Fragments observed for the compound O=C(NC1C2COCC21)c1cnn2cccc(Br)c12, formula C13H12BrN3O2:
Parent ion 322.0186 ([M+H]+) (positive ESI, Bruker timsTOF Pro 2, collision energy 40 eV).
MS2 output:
mz,intensity,formula
116.037,6,C7H4N2+
144.033,4,C8H4N2O+
194.955,11,C7H4BrN2+
222.951,100,C8H4BrN2O+
